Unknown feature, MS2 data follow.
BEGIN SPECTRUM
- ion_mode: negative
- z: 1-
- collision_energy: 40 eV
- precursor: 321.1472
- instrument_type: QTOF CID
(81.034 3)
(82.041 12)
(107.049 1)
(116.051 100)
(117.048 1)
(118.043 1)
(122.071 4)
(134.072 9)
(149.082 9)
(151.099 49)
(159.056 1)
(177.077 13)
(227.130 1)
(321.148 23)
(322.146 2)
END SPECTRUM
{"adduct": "[M-H]-", "formula": "C17H18N6O", "smiles": "O=C(c1ccnn1-c1ccccc1)N1CCCC(c2nnc[nH]2)C1"}
